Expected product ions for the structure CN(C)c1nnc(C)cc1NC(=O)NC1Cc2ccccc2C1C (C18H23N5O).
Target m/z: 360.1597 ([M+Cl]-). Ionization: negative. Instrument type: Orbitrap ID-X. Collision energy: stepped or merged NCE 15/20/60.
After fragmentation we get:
strong (>30%): 151.0983 [C7H11N4-] 324.1827 [C18H22N5O-]
medium (5-30%): 136.0750 [C6H8N4-] 360.1601
